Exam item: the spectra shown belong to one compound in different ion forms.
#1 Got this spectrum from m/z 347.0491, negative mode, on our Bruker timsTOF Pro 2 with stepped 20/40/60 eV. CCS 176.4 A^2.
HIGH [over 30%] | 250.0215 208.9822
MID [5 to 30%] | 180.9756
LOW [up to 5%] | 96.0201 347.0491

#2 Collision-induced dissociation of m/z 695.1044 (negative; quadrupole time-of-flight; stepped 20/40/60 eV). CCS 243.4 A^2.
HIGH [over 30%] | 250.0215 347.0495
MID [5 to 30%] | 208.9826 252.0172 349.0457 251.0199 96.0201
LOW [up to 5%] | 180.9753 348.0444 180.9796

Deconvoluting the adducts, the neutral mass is 348.0564 from 347.0491 as [M-H]-, 348.0558 from 695.1044 as [2M-H]-.
{"formula": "C14H13ClN6OS", "fragments": "from the [2M-H]- precursor, 250.0215 C11H9ClN3S-, 96.0201 C3H2N3O-", "smiles": "C(Sc1nnc(-c2cccc(Cl)c2)n1CC=C)c1nc(=O)[nH][nH]1"}
